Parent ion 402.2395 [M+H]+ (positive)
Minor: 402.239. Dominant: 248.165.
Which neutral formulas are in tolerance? C23H27N7 (-1.4 ppm), C22H31N3O4 (+1.9 ppm), C12H29F2N9O4 (+2.9 ppm); 58 CHNOPSFCl formulas within 10 ppm. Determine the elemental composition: C22H31N3O4. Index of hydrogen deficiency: 9. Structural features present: tertiary amine; benzene ring; piperidine. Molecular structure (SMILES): CCOc1ccccc1OCCN1CCCCC1c1nnc(C2CCOCC2)o1. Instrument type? Bruker timsTOF Pro 2. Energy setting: 20 eV. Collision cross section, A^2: 199.2.
